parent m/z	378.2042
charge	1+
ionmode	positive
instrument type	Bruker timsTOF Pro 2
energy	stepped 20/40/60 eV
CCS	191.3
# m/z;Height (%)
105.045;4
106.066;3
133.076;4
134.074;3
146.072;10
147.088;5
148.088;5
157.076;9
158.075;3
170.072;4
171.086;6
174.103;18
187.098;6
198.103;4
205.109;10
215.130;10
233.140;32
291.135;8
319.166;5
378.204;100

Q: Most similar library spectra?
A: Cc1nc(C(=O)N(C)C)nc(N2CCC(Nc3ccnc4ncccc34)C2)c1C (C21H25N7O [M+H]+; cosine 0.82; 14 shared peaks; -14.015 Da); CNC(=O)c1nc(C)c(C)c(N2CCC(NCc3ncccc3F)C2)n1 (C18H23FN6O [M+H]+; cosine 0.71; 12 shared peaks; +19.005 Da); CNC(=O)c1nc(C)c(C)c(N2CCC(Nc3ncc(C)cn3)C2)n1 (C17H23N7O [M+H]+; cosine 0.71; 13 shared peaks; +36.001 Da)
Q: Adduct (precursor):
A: [M+H]+
Q: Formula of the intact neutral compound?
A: C20H23N7O
Q: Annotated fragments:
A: 291.135 C16H15N6+; 233.140 C12H17N4O+; 215.130 C12H15N4+; 205.109 C10H13N4O+; 187.098 C10H11N4+; 174.103 C10H12N3+; 157.076 C10H9N2+; 146.072 C8H8N3+
Q: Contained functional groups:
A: amide; pyridine; pyrrolidine; pyrimidine
Q: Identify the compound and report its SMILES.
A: CNC(=O)c1nc(C)c(C)c(N2CCC(Nc3ccnc4cnccc34)C2)n1
